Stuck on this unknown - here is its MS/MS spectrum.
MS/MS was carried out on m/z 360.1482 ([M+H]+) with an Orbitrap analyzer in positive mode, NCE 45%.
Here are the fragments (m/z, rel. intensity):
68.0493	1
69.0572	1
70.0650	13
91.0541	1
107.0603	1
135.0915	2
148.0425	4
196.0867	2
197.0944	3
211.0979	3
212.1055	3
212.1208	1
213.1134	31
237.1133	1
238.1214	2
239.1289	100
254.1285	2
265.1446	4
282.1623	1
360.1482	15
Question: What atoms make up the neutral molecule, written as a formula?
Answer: C17H21N5O2S
Question: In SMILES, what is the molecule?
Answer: c1ccc(-c2nc3c(c(NC4CC(NS(C)(=O)=O)C4)n2)CCC3)cn1
